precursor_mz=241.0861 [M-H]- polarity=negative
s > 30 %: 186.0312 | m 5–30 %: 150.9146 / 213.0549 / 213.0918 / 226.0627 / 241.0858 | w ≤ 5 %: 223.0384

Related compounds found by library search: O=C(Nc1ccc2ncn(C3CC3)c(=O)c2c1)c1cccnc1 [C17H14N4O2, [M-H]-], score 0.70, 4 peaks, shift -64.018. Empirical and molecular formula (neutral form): C15H14O3. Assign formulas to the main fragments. 226.0627 C14H10O3-, 213.0549 C13H9O3-, 186.0312 C11H6O3-. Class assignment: Benzenoids > Naphthalenes > Naphthoquinones. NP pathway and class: Polyketides / Naphthalenes. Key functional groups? ketone; benzene ring; prenyl. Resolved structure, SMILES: CC(C)=CCC1=C(O)c2ccccc2C(=O)C1=O. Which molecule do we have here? lapachol. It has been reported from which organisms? Tabebuia rosea, Handroanthus impetiginosus, Tectona grandis, Newbouldia laevis and others. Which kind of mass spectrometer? Orbitrap ID-X. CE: NCE 45.
